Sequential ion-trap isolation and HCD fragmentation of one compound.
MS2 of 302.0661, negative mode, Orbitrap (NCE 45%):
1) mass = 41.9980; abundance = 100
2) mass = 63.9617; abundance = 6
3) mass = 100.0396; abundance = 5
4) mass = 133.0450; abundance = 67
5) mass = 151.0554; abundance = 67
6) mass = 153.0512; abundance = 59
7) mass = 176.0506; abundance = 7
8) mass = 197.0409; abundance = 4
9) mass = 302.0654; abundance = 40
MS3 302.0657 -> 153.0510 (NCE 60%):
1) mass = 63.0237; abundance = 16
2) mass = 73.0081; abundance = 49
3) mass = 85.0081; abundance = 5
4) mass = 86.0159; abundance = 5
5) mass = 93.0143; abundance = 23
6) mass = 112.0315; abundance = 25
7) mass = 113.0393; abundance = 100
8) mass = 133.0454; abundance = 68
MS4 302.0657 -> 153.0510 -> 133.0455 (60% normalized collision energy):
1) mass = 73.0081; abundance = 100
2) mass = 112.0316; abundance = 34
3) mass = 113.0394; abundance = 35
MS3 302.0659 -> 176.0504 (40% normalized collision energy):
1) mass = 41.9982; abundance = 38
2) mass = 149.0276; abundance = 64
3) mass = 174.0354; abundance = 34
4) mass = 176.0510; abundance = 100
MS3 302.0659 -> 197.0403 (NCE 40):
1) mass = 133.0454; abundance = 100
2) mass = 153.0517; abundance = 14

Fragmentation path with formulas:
C13H14F2NO3S- -(C4H7NO3S)-> C9H7F2- -(FH)-> C9H6F-
Q: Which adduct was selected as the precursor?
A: [M-H]-
Q: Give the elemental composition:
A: C13H15F2NO3S
Q: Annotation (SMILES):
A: CCCS(=O)(=O)NC(=O)c1cc(C2CC2)c(F)cc1F
